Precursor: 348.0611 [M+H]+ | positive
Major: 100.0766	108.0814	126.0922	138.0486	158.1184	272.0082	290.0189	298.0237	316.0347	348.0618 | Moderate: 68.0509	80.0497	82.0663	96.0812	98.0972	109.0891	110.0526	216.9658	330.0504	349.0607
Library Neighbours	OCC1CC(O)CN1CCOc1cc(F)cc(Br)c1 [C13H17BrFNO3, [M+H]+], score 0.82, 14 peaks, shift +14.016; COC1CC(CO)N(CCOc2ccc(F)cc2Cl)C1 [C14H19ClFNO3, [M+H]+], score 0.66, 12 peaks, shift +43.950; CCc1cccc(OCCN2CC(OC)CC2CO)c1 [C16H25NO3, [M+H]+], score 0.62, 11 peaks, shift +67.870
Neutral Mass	347.0532
Formula	C14H19BrFNO3
Fragments	316.0347 C13H16BrFNO2+, 298.0237 C13H14BrFNO+, 290.0189 C11H14BrFNO2+, 272.0082 C11H12BrFNO+, 158.1184 C8H16NO2+, 138.0486 C8H7FO+, 126.0922 C7H12NO+, 100.0766 C5H10NO+
Neutral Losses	CH4O (methanol) to 316.0347
Smiles	COC1CC(CO)N(CCOc2cc(F)cc(Br)c2)C1
Name	[(2S,4R)-1-[2-(3-bromo-5-fluorophenoxy)ethyl]-4-methoxypyrrolidin-2-yl]methanol
Instrument	Bruker timsTOF Pro 2
Collision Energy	40 eV
Ccs	173.2
